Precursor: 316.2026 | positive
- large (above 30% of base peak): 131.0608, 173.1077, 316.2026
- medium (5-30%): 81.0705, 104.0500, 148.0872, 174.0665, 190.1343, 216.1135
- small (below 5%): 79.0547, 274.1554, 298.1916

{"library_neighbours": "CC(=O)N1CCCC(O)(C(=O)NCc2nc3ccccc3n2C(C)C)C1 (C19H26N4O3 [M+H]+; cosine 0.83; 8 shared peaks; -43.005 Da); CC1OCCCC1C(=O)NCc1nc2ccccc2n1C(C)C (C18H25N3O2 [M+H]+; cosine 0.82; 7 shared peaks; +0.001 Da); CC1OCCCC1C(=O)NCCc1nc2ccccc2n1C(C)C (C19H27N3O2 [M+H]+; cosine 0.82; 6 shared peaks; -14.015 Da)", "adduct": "[M+H]+", "formula": "C18H25N3O2", "name": "2-cyclobutyl-2-hydroxy-N-{[1-(propan-2-yl)-1H-1,3-benzodiazol-2-yl]methyl}propanamide", "smiles": "CC(C)n1c(CNC(=O)C(C)(O)C2CCC2)nc2ccccc21", "instrument": "Bruker timsTOF Pro 2", "collision_energy": "20/40/60 eV combined", "ccs": "178.7"}
